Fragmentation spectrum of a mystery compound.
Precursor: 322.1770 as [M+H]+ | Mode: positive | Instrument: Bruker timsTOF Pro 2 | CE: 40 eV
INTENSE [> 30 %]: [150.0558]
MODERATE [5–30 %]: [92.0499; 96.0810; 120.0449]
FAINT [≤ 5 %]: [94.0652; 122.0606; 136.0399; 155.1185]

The [M+H]+ assignment implies a neutral mass of 322.1770 - 1.0073 = 321.1697 Da.
Candidates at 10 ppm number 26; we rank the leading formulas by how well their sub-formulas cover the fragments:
C16H23N3O4 +2.7 ppm, 100%
C16H24ClN5 -7.2 ppm, 100%
C21H23NO2 -9.8 ppm, 99%
Candidates C16H23N3O4 and C16H24ClN5 share identical fragment coverage; final call C16H23N3O4 (+2.7 ppm, RDBE 7).
So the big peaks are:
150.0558 C8H8NO2+, loss of C8H16N2O2
120.0449 C7H6NO+, loss of C9H18N2O3
96.0810 C6H10N+, loss of C10H14N2O4
94.0652 C6H8N+, loss of C10H16N2O4
92.0499 C6H6N+, loss of C10H18N2O4
Cleavage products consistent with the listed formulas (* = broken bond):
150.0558 *C(=O)c1ccc(C)nc1OC
120.0449 *c1ccc(C)nc1OC
94.0652 *c1ccc(C)nc1*
92.0499 *c1ccc(C)nc1*
Pretty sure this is CNC(=O)CC1(O)CCCN(C(=O)c2ccc(C)nc2OC)C1 - formula checks out as C16H23N3O4.
